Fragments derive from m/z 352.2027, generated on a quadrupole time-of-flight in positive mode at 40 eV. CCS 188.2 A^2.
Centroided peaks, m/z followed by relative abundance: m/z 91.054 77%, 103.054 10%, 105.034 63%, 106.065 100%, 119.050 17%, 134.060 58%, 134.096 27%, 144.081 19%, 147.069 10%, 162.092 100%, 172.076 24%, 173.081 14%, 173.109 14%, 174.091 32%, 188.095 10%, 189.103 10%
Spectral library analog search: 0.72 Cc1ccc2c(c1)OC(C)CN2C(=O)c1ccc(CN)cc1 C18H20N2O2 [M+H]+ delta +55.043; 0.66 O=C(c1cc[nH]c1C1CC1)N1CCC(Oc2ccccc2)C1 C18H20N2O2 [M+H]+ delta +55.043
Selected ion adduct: [M+H]+
Monoisotopic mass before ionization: 351.1947
Based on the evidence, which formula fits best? C21H25N3O2
Best-matching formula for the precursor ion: C21H26N3O2+
Predicted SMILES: CN(C)Cc1ccc(C(=O)NC2CCC(=O)NC2c2ccccc2)cc1
